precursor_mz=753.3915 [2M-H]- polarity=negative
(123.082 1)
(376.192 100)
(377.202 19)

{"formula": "C24H27NO3", "smiles": "O=C(O)C1CCC(CC(=O)N2Cc3ccccc3CC2c2ccccc2)CC1", "instrument": "Bruker timsTOF Pro 2", "collision_energy": "40 eV", "ccs": "279.6"}
